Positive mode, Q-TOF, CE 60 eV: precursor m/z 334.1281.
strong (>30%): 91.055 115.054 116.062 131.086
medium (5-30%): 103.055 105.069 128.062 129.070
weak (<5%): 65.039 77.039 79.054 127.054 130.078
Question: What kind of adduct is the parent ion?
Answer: [M+H]+
Question: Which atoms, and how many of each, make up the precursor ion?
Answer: C16H15F3N5+
Question: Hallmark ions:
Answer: 91.055 = benzyl/tropylium, 77.039 = phenyl
Question: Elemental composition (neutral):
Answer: C16H14F3N5
Question: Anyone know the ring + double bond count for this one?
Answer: 11
Question: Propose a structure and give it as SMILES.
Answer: c12nc[nH]c1nc(C(F)(F)F)nc2NCc1ccc(C2CC2)cc1
